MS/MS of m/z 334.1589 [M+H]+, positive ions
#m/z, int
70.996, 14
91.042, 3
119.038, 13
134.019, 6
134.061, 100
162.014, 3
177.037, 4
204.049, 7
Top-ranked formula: C17H23N3O2S
Fragment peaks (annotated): 204.049 C11H10NOS+
rdbe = 8
Annotation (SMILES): COc1ccc(-c2nc(CNCC3CN(C)CCO3)cs2)cc1
Which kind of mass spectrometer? Bruker timsTOF Pro 2
CE: 60 eV
CCS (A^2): 175.6
